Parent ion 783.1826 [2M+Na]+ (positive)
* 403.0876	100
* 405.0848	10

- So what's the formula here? C16H20N4O3S2
- Which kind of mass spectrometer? Bruker timsTOF Pro 2
- Collision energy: 20/40/60 eV combined
- CCS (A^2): 277.3
